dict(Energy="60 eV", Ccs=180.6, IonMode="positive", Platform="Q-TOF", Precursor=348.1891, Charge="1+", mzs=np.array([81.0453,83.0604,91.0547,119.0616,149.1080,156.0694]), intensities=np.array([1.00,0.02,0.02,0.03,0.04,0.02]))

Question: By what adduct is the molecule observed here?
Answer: [M+H]+
Question: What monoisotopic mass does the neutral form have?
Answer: 347.1809
Question: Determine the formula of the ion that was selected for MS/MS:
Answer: C19H24F2N3O+
Question: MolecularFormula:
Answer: C19H23F2N3O
Question: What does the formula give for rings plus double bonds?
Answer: 9
Question: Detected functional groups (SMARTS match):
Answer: alcohol, tertiary amine, benzene ring, pyrrolidine, pyrazole, aryl fluoride
Question: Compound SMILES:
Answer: OC1CC(c2cc(F)ccc2F)N(Cc2ccn(C3CCCC3)n2)C1
